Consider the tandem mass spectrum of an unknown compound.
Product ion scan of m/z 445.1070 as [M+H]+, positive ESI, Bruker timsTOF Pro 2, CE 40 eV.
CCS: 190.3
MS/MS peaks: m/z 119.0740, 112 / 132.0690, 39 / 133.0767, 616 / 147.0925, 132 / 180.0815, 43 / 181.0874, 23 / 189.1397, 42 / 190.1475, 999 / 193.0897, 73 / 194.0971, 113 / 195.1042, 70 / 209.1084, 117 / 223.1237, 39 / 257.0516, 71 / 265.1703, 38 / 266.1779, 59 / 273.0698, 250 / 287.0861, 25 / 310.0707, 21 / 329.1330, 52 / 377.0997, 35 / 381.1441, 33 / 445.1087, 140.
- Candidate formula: C19H22F2N2O4S2
- Common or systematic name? N-(2-butyl-2,3-dihydro-1H-isoindol-4-yl)-2-difluoromethanesulfonylbenzene-1-sulfonamide
- In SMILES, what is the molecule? CCCCN1Cc2cccc(NS(=O)(=O)c3ccccc3S(=O)(=O)C(F)F)c2C1
